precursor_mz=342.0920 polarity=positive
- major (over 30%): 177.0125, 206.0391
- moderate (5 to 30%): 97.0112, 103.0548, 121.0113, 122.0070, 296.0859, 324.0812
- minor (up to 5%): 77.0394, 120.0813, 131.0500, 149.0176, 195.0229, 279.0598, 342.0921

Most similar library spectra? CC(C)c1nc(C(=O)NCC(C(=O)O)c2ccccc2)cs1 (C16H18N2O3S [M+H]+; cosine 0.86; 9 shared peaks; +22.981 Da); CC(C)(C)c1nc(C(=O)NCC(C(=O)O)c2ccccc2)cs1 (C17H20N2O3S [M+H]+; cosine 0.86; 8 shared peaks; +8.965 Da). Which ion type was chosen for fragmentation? [M+H]+. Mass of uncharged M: 341.0834. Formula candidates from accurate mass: C13H14F2N5O2P (-1.7 ppm), C10H15N9OS2 (+1.8 ppm), C17H15N3O3S (+3.8 ppm), C11H15ClF3N5O2 (-5.6 ppm); 82 CHNOPSFCl formulas within 10 ppm. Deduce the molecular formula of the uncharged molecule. C17H15N3O3S. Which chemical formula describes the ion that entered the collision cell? C17H16N3O3S+. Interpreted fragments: 206.0391 C9H8N3OS+; 177.0125 C8H5N2OS+; 103.0548 C8H7+. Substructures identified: carboxylic acid; amide; benzene ring; thiophene; pyrazole. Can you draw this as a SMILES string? OC(=O)C(CNC(=O)c1cc(-c2cccs2)[nH]n1)c1ccccc1. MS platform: Bruker timsTOF Pro 2. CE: 20/40/60 eV combined.
